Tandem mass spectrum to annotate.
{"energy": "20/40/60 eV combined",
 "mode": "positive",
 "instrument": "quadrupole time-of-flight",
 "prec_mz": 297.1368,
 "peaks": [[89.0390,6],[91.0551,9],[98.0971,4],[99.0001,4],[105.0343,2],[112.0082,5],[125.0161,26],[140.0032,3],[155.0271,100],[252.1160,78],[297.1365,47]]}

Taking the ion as [M+H]+, the neutral mass is 297.1368 - 1.0073 = 296.1295 Da.
Formula: C15H21ClN2O2, +1.2 ppm, RDBE 6 (one of 29 candidates at 10 ppm).
Reading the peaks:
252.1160 C14H19ClNO+, loss of formamide (or NH3 + CO) (CH3NO)
155.0271 C8H8ClO+, loss of C7H14N2O
125.0161 C7H6Cl+, loss of C8H16N2O2; chlorobenzyl
112.0082 C6H5Cl+, loss of C9H17N2O2
98.0971 C6H12N+, loss of C9H10ClNO2
91.0551 C7H7+, loss of C8H15ClN2O2; benzyl/tropylium
89.0390 C7H5+, loss of C8H17ClN2O2
In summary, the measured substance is COc1ccc(Cl)c(CN2CCCCC2(C)C(N)=O)c1, of composition C15H21ClN2O2.
